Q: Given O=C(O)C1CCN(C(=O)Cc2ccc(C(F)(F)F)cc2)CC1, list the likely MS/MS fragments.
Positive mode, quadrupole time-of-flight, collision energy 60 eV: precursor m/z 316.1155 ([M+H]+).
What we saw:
m/e:
83.030 84.082 94.066 99.024 109.046 112.077 119.030 139.036 159.042
Abund:
2 11 4 2 56 7 8 6 100
ion:
- [C5H10N+] - - - [C6H10NO+] - [C8H5F2+] [C8H6F3+]
CCS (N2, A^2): 171.6
